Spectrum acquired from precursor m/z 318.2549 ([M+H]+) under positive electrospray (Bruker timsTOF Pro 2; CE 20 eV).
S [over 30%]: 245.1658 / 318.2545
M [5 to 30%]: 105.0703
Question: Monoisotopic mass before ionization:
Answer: 317.2467
Question: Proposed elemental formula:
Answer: C19H31N3O
Question: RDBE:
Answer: 6
Question: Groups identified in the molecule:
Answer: tertiary amine, urea, benzene ring, piperidine
Question: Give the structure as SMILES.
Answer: Cc1ccc(CN2CCC(CNC(=O)N(C)C(C)C)CC2)cc1
Question: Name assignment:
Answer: 3-methyl-1-({1-[(4-methylphenyl)methyl]piperidin-4-yl}methyl)-3-(propan-2-yl)urea
